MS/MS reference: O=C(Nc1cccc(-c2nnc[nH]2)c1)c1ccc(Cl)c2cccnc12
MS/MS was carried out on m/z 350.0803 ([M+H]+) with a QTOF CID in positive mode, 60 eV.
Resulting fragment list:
117.045|4
126.034|35 (C9H4N+)
127.042|36 (C9H5N+)
154.040|5
162.011|100 (C9H5ClN+)
190.006|34 (C10H5ClNO+)
